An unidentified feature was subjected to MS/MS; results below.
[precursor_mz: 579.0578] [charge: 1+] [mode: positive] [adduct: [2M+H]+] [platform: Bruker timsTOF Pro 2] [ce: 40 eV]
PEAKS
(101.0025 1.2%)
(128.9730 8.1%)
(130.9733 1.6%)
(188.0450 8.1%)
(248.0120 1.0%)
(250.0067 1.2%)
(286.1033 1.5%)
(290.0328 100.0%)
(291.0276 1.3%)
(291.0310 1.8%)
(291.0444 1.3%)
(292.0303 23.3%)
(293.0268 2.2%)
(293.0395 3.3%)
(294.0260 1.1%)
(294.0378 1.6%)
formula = C13H8ClN3O3
smiles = O=C(Nc1cccc(-c2nnco2)c1)c1ccc(Cl)o1
